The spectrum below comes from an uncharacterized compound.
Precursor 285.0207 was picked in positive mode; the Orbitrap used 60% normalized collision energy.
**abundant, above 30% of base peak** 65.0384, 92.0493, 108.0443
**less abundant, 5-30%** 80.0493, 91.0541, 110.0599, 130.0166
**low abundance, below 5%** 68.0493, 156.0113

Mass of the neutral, [M+H]+ basis: 285.0207 - 1.0073 = 284.0134 Da
formula_candidates=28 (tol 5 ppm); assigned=C10H9ClN4O2S; error=-0.2 ppm; rdbe=8
Explaining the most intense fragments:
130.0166 C4H5ClN3+, loss of C6H5NO2S
92.0493 C6H6N+, loss of C4H4ClN3O2S
Possible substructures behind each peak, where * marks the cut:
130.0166 *Nc1ccc(Cl)nn1
92.0493 *c1ccc(N)cc1
The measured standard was Sulfachloropyridazine (C10H9ClN4O2S), SMILES N(c1ccc(Cl)nn1)S(=O)(=O)c1ccc(N)cc1.
